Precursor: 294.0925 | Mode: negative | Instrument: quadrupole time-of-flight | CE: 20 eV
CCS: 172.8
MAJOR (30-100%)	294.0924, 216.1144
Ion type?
[M-H]-
Formula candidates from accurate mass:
C13H15ClFN5 (-0.8 ppm), C13H17N3O3S (+2.4 ppm), C8H17F4N3O2S (+6.8 ppm), C6H17F3N5O3P (-7.9 ppm), C10H21N3O3S2 (-9.0 ppm); 35 CHNOPSFCl formulas within 10 ppm
What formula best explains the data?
C13H17N3O3S
What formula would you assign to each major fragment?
216.1144 C12H14N3O-
Top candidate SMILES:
CS(=O)(=O)NC1CCCN(c2nc3ccccc3o2)C1
